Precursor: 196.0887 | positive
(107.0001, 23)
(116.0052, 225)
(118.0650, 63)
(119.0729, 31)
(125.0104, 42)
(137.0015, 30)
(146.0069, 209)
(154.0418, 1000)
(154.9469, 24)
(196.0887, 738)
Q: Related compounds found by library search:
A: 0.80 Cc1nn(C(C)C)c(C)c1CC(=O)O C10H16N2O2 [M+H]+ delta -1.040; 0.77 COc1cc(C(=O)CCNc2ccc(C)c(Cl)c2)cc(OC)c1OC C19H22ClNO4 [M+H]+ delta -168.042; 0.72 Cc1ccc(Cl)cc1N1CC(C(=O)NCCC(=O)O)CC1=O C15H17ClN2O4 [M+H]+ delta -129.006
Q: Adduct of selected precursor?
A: [M+H-H2O]+
Q: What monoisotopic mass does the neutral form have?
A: 213.0920
Q: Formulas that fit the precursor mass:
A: C11H16ClNO (-0.3 ppm), C10H16NO2P (+0.6 ppm), C6H13F2N3O3 (-2.4 ppm), C7H17FNO3P (-4.8 ppm); 5 CHNOPSFCl formulas within 5 ppm
Q: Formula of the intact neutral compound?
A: C11H16ClNO
Q: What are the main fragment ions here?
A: 154.0418 C8H9ClN+, 119.0729 C8H9N+, 118.0650 C8H8N+
Q: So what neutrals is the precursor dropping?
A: C3H6 (propene) to 154.0418
Q: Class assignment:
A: Benzenoids > Benzene and substituted derivatives > Halobenzenes
Q: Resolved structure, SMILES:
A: C(O)(CNC(C)C)c1ccccc1Cl
Q: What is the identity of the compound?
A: Clorprenaline
Q: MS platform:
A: Orbitrap ID-X
Q: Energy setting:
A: 20% (normalized)
